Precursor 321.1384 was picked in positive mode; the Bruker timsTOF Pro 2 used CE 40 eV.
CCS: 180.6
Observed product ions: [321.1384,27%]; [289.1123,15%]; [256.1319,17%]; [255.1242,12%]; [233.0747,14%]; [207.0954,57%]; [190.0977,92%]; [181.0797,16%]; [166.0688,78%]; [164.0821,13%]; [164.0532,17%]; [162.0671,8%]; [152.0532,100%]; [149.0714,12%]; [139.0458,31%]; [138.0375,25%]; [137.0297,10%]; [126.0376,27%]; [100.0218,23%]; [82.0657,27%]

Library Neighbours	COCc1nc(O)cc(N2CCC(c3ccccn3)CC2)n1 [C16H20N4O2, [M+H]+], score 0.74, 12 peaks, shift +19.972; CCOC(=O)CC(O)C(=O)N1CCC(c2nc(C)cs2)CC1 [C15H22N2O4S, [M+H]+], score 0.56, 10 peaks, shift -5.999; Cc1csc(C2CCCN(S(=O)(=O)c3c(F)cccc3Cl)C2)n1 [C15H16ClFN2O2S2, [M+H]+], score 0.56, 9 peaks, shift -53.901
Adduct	[M+H]+
Formula	C15H20N4O2S
Precursor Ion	C15H21N4O2S+
Fragments	190.0977 C10H12N3O+, 166.0688 C9H12NS+, 152.0532 C8H10NS+
Rdbe	8
Smiles	N1(c2cc(O)nc(COC)n2)CCC(c2ncc(C)s2)CC1
